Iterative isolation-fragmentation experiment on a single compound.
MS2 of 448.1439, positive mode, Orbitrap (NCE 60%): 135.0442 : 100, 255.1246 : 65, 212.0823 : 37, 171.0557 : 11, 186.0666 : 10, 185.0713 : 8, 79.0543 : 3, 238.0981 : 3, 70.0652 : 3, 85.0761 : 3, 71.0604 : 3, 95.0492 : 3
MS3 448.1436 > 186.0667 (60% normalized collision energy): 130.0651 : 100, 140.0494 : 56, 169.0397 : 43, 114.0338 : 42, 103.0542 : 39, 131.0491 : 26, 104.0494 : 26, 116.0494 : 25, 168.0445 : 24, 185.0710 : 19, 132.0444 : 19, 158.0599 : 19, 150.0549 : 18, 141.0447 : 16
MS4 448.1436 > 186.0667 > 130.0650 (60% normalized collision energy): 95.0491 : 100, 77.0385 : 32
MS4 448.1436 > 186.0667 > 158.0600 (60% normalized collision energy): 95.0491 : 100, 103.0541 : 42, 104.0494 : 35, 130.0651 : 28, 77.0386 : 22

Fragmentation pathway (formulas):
C23H22N5O3S+ -(C13H14N2O2S)-> C10H8N3O+ -(CN2O)-> C9H8N+
C23H22N5O3S+ -(C13H14N2O2S)-> C10H8N3O+ -(N2)-> C10H8NO+
adduct	[M+H]+
formula	C23H21N5O3S
class	Piperazines
name	Amuvatinib
smiles	S=C(NCc1ccc2c(c1)OCO2)N1CCN(c2ncnc3c2oc2ccccc23)CC1
